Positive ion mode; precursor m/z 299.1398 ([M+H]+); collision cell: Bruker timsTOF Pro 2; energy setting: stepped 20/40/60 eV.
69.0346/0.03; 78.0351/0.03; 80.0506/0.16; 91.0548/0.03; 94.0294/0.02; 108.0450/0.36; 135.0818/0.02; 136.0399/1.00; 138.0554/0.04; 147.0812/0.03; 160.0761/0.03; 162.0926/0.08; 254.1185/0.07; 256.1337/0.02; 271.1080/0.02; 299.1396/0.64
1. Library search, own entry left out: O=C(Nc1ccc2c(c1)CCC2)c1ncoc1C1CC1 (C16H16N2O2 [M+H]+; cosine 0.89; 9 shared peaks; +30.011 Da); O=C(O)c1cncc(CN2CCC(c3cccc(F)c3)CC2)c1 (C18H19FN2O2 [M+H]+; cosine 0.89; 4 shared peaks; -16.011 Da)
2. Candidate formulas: C10H24ClN4O2P (-0.1 ppm), C17H18N2O3 (+2.6 ppm), C8H23N6O2PS (-5.2 ppm), C9H23ClN6OS (-5.8 ppm); 33 CHNOPSFCl formulas within 10 ppm
3. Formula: C17H18N2O3
4. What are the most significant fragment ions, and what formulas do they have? 162.0926 C10H12NO+, 138.0554 C7H8NO2+, 136.0399 C7H6NO2+, 108.0450 C6H6NO+, 80.0506 C5H6N+
5. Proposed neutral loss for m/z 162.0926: C7H7NO2
6. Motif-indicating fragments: 91.0548 = benzyl/tropylium
7. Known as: 2-(5-cyclopropyl-1,3-oxazole-4-carbonyl)-7-methoxy-1,2,3,4-tetrahydroisoquinoline
8. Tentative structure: COc1ccc2c(c1)CN(C(=O)c1ncoc1C1CC1)CC2
